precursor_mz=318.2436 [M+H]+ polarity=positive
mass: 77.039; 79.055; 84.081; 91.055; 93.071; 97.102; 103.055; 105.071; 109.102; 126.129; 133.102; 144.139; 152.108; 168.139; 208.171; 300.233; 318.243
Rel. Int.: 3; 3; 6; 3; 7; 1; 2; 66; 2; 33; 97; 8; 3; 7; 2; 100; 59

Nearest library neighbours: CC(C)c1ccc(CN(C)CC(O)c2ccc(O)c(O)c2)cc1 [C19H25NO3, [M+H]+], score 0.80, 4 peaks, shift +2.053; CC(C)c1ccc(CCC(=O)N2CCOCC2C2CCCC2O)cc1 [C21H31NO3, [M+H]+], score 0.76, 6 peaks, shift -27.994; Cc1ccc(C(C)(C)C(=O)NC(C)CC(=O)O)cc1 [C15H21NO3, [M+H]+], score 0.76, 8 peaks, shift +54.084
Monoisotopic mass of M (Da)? 317.2355
Give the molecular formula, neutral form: C20H31NO2
Give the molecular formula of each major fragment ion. 300.233 C20H30NO+; 144.139 C8H18NO+; 133.102 C10H13+; 126.129 C8H16N+; 105.071 C8H9+
Do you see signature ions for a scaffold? 84.081 = tetrahydropyridinium (piperidine type), 77.039 = phenyl
Structure, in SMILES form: CCCC1(O)CCN(C(=O)CC(C)(C)c2ccc(C)cc2)CC1
Instrument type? Bruker timsTOF Pro 2
CE: 20/40/60 eV combined
Collision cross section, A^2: 181.6
